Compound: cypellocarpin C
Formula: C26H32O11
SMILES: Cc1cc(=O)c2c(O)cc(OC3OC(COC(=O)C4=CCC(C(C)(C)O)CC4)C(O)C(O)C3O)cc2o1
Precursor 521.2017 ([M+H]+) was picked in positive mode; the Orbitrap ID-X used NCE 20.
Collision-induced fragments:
mz,intensity,formula
149.0962,370,C10H13O+
167.1069,96,C10H15O2+
193.0498,999,C10H9O4+
293.1391,85,C16H21O5+
311.1497,152,C16H23O6+
503.1914,59,C26H31O10+
